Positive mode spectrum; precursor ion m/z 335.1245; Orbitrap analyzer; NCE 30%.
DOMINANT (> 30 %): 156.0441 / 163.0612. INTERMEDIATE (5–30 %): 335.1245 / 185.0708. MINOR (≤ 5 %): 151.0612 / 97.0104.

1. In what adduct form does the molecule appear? [M+H]+
2. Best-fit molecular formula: C17H14N6O2
3. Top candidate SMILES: COc1ccc2nnc(CNC(=O)c3ccc4ncccc4c3)n2n1
